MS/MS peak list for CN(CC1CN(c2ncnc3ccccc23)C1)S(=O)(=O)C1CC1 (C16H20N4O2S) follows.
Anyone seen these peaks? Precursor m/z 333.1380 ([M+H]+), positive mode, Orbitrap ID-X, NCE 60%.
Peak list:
(158.0710, 100) | (184.0868, 87) | (170.0710, 41) | (169.0758, 26) | (131.0600, 10) | (185.0947, 9) | (157.0630, 6) | (157.0761, 5) | (148.0424, 4) | (41.0384, 4) | (168.0679, 3) | (146.0703, 2) | (44.0494, 2).
